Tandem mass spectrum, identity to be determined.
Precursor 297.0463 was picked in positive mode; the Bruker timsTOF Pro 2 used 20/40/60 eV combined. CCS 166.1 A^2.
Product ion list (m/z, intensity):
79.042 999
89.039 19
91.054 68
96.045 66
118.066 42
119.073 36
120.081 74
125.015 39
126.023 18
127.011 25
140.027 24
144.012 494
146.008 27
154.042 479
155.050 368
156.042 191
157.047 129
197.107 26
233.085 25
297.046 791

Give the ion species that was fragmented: [M+H]+. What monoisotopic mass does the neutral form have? 296.0386. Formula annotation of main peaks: 154.042 C8H9ClN+, 144.012 C5H6NO2S+, 120.081 C8H10N+, 91.054 C7H7+, 79.042 C5H5N+. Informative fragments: 125.015 = chlorobenzyl. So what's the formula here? C13H13ClN2O2S. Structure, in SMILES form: Cc1ccc(N(C)S(=O)(=O)c2cccnc2)cc1Cl.
